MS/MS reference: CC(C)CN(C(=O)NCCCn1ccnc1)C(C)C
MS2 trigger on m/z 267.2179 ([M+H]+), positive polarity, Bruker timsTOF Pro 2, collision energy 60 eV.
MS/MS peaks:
{(69.045,100)|(101.071,80)|(157.134,56)|(152.083,32)|(73.040,27)|(113.072,15)|(84.044,15)|(100.078,7)|(143.117,5)|(81.044,5)|(154.087,5)|(75.045,5)|(109.078,5)|(153.091,4)|(116.145,4)|(201.048,4)|(83.061,3)|(68.038,3)|(74.096,3)}
